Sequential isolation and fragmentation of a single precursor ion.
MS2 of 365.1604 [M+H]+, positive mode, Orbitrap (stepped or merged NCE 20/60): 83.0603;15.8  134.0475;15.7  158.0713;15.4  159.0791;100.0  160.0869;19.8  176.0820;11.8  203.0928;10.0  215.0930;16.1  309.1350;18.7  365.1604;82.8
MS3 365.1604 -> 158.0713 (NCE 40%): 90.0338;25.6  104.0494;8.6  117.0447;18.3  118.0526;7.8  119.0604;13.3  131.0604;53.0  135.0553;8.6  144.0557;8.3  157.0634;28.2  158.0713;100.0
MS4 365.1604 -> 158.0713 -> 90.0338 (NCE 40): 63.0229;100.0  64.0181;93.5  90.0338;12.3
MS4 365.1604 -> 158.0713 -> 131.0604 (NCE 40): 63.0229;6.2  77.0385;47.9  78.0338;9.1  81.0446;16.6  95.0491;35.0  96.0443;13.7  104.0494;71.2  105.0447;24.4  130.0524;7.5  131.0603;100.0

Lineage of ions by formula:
C20H21N4O3+ -(C11H13NO3)-> C9H8N3+ -(C3H4N2)-> C6H4N+
C20H21N4O3+ -(C11H13NO3)-> C9H8N3+ -(CHN)-> C8H7N2+
So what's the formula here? C20H20N4O3. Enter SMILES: c1(-n2ccnc2C)ccnc(C(=O)NCCc2ccc3c(c2)OCCO3)c1.
